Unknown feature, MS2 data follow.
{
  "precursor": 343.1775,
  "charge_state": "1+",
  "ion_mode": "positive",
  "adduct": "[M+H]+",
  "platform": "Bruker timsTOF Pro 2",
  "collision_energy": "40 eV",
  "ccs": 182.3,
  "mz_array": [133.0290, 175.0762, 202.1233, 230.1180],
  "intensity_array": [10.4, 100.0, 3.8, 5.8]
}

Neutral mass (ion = [M+H]+): 343.1775 - 1.0073 = 342.1702 Da.
46 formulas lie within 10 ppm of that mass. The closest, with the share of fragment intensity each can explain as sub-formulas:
C11H22N10OS +1.0 ppm, 100%
C18H22N4O3 +3.0 ppm, 100%
C10H26N6O5S +4.9 ppm, 100%
C13H23ClN8O +5.5 ppm, 100%
C12H23N8O2P +6.0 ppm, 100%
Candidate C18H22N4O3 preferred (+3.0 ppm, RDBE 10); candidates such as C11H22N10OS achieve the same coverage only with more heteroatom kinds.
Interpreting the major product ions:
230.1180 C14H16NO2+, loss of C4H7N3O
202.1233 C13H16NO+, loss of C5H7N3O2
175.0762 C11H11O2+, loss of C7H12N4O
133.0290 C8H5O2+, loss of C10H18N4O
On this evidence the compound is 2-[(3,3-dimethyl-2,3-dihydro-1-benzofuran-7-yl)formamido]-2-methyl-3-(1H-pyrazol-1-yl)propanamide (C18H22N4O3), SMILES CC(Cn1cccn1)(NC(=O)c1cccc2c1OCC2(C)C)C(N)=O.
